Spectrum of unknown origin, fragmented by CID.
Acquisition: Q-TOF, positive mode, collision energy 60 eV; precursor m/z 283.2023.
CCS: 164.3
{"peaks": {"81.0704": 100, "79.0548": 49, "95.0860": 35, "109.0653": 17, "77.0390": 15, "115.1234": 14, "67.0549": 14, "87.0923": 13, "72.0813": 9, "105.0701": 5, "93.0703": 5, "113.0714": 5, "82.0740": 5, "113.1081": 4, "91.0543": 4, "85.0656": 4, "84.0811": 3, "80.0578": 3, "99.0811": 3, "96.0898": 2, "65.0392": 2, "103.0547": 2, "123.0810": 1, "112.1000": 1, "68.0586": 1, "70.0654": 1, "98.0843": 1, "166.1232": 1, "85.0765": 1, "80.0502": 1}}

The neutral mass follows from [M+H]+ as 283.2023 - 1.0073 = 282.1950 Da.
10 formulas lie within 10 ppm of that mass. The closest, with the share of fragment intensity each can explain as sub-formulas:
C8H26N8OS 0.0 ppm, 17%
C15H26N2O3 +2.4 ppm, 96%
C9H27N6O2P +6.1 ppm, 17%
C13H23FN6 -6.4 ppm, 87%
m/z 85.0656 fits C15H26N2O3 (as C5H9O+) and rules out C13H23FN6.
Fragment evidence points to C15H26N2O3; deviation +2.4 ppm, 4 rings plus double bonds.
Can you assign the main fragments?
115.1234 C6H15N2+, loss of C9H12O3
109.0653 C7H9O+, loss of C8H18N2O2
105.0701 C8H9+, loss of C7H18N2O3
95.0860 C7H11+, loss of C8H16N2O3
87.0923 C4H11N2+, loss of C11H16O3
81.0704 C6H9+, loss of C9H18N2O3
79.0548 C6H7+, loss of C9H20N2O3
72.0813 C4H10N+, loss of C11H17NO3
67.0549 C5H7+, loss of C10H20N2O3
Q: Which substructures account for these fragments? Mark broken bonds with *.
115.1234 *N1CCCN(C)CC1
95.0860 *CC1(C*)CCCC1
67.0549 *C1(*)CCCC1
Structure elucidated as CN1CCCN(C(=O)CC2(CC(=O)O)CCCC2)CC1; its formula is C15H26N2O3.
